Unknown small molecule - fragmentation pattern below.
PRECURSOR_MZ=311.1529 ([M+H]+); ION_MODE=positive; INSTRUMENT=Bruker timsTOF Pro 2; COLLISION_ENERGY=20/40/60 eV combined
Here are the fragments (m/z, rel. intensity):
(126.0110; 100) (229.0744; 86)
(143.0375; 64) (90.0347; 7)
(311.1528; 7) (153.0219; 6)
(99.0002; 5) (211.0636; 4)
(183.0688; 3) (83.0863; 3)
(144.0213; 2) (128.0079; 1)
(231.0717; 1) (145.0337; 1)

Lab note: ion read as [M+H]+, so M = 311.1529 - 1.0073 = 310.1456 Da.
Formula: C16H23ClN2O2, +2.6 ppm, RDBE 6 (one of 30 candidates at 10 ppm).
Observed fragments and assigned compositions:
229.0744 C10H14ClN2O2+, loss of C6H10
211.0636 C10H12ClN2O+, loss of C6H12O
183.0688 C9H12ClN2+, loss of C7H12O2
153.0219 C7H6ClN2+, loss of C9H18O2
143.0375 C6H8ClN2+, loss of C10H16O2
126.0110 C6H5ClN+, loss of C10H19NO2
90.0347 C6H4N+, loss of C10H20ClNO2
83.0863 C6H11+, loss of C10H13ClN2O2
Cleavage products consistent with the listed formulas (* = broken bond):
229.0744 *OC(CC)C(=O)NCc1ccc(Cl)cn1
211.0636 *C(CC)C(=O)NCc1ccc(Cl)cn1
143.0375 *NCc1ccc(Cl)cn1
126.0110 *Cc1ccc(Cl)cn1
Identified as N-[(5-chloropyridin-2-yl)methyl]-2-(cyclohexyloxy)butanamide (C16H23ClN2O2); SMILES: CCC(OC1CCCCC1)C(=O)NCc1ccc(Cl)cn1
